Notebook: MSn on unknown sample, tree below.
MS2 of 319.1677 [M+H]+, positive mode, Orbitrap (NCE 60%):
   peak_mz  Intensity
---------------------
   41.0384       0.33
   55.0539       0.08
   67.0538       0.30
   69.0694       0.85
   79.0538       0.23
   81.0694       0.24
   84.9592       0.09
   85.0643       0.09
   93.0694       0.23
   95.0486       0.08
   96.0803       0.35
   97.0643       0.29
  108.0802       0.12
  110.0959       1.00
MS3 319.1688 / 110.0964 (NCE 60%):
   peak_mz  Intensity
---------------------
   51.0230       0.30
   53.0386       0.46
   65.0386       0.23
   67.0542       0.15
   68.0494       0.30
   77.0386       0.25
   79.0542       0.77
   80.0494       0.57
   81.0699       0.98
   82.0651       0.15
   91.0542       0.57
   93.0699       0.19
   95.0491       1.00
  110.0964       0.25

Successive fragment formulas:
C14H27N2O4S+, minus C7H15NO4S gives C7H12N+
formula	C14H26N2O4S
smiles	COC1(CS(=O)(=O)N2CC3CCCC3(N)C2)CCOCC1
